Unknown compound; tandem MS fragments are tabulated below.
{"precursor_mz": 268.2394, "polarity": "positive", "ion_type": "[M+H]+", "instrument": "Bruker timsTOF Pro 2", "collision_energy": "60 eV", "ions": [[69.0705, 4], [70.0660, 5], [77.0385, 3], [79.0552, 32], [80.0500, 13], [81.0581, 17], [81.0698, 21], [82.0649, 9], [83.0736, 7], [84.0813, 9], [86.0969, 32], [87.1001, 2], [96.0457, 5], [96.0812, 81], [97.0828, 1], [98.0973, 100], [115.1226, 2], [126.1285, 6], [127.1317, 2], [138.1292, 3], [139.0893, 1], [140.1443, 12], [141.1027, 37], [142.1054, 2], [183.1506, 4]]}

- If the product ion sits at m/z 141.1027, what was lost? C8H17N
- Which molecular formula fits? C15H29N3O
- Rings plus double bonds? 3
- What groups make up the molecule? tertiary amine; urea; piperidine
- Inferred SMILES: CC(NC(=O)NCC1CCCN(C(C)C)C1)C1CC1
